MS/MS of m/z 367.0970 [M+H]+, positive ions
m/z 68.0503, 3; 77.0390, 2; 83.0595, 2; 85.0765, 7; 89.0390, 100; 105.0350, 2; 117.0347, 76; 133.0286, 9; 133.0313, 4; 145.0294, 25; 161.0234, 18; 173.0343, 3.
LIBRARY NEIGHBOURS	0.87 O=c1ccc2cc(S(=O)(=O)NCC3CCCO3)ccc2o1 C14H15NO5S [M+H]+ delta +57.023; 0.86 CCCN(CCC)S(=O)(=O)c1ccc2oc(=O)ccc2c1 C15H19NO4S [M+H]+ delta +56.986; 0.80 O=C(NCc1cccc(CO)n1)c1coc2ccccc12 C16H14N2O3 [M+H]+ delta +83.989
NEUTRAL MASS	366.0886
FORMULA	C16H18N2O6S
DIAGNOSTIC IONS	77.0390 = phenyl
GROUPS	sulfonamide; carbamate; benzene ring; piperazine
SMILES	CCOC(=O)N1CCN(S(=O)(=O)c2ccc3oc(=O)ccc3c2)CC1
NAME	ethyl 4-[(2-oxo-2H-chromen-6-yl)sulfonyl]piperazine-1-carboxylate
INSTRUMENT	Bruker timsTOF Pro 2
COLLISION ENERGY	60 eV
CCS	180.7
